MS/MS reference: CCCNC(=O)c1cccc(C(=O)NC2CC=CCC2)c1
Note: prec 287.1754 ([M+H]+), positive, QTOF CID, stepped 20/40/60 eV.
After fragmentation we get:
major, over 30%	81.070,148.040,190.087,207.113,287.176
moderate, 5 to 30%	77.039,79.055,92.050,103.018,105.034,120.045,122.060,162.092,165.066
minor, up to 5%	75.023,133.029
